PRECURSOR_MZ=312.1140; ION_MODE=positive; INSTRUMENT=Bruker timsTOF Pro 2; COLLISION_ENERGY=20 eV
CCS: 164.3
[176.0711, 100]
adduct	[M+H]+
neutral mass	311.1070
formula	C17H14FN3O2
fragments	176.0711 C10H10NO2+
smiles	C(#N)c1c(F)cccc1NCc1cccc(N2CCOC2=O)c1
